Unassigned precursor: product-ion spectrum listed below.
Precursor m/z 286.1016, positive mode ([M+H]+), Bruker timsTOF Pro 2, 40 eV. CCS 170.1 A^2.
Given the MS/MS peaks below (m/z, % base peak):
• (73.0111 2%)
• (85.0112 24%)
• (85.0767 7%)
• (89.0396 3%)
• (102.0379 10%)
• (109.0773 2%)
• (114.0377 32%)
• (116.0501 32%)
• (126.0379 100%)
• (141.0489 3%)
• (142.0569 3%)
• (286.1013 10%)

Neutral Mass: 285.0936
Precursor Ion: C15H16N3OS+
Fragments: 141.0489 C6H9N2S+; 126.0379 C6H8NS+; 116.0501 C8H6N+; 114.0377 C5H8NS+
Formula: C15H15N3OS
Rdbe: 10
Groups: amide; nitrile; benzene ring; thiazole
Name: 2-(4-cyanophenyl)-N-[(2,4-dimethyl-1,3-thiazol-5-yl)methyl]acetamide
Smiles: Cc1nc(C)c(CNC(=O)Cc2ccc(C#N)cc2)s1
